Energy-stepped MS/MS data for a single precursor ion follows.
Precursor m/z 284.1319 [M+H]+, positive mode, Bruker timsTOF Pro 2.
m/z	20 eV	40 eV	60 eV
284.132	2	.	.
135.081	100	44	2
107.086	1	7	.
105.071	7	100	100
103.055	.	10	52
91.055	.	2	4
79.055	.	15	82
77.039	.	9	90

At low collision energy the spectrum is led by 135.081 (C9H11O+); at high energy, 105.071 (C8H9+) takes over.
- Anyone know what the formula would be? C14H21NO3S
- SMILES: Cc1ccc(OC)c(CN(C)C2CCS(=O)(=O)C2)c1
